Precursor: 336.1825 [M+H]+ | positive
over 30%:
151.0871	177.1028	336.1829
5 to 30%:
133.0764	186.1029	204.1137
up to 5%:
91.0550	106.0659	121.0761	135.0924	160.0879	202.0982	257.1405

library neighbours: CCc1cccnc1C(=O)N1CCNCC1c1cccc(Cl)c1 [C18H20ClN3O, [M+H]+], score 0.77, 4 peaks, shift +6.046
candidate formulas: C13H26ClF4N3 (+0.3 ppm), C16H22FN5O2 (-1.6 ppm), C19H21N5O (+1.8 ppm), C16H27F2NO2S (+6.5 ppm); 28 CHNOPSFCl formulas within 10 ppm
formula: C19H21N5O
fragments: 204.1137 C11H14N3O+; 186.1029 C11H12N3+; 177.1028 C10H13N2O+; 151.0871 C8H11N2O+; 133.0764 C8H9N2+
groups: tertiary amine, benzene ring, pyridine, morpholine
name: 3-(1-benzyl-1H-1,2,4-triazol-5-yl)-4-[(pyridin-4-yl)methyl]morpholine
smiles: O1CCN(Cc2ccncc2)C(c2ncnn2Cc2ccccc2)C1
instrument: Bruker timsTOF Pro 2
collision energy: 20 eV
ccs: 179.9
